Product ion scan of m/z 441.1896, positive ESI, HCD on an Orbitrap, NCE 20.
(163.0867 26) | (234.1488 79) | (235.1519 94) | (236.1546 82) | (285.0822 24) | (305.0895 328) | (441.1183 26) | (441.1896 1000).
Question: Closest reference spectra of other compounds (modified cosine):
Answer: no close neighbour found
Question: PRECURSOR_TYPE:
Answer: [M+H]+
Question: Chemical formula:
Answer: C24H23F3N4O
Question: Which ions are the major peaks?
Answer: 305.0895 C16H12F3N2O+
Question: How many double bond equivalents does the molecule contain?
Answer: 14
Question: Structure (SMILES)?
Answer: CC(C)c1ccc(NC(=O)c2c(-c3cc(F)ccc3F)ccnc2N2CCC(F)C2)cn1
Question: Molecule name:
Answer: Nav1.1 activator 1
